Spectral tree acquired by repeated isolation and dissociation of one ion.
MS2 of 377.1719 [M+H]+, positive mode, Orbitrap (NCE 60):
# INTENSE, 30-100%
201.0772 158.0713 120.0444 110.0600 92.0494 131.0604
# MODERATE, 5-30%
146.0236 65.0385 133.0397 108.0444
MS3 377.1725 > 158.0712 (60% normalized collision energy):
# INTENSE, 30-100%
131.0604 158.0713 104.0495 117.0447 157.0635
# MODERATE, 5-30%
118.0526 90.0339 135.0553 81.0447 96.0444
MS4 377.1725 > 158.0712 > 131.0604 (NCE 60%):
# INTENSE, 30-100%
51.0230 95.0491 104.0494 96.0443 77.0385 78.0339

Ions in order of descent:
C20H21N6O2+ -(C11H13N3O2)-> C9H8N3+ -(CHN)-> C8H7N2+
{"formula": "C20H20N6O2", "smiles": "O=C(NCc1cccnc1-n1ccnc1)Nc1cccc(C(=O)NC2CC2)c1"}
